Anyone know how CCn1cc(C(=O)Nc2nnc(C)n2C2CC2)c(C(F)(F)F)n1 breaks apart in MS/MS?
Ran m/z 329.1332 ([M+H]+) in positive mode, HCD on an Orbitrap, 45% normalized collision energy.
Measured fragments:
# Strong, 30-100%
191.0427 [C7H6F3N2O+] 163.0114 [C5H2F3N2O+]
# Medium, 5-30%
289.1212 [C13H14FN6O+] 249.0898 [C10H10FN6O+]
# Weak, 0-5%
261.0896 [C11H10FN6O+] 241.0833 [C11H9N6O+] 139.0978 [C6H11N4+]
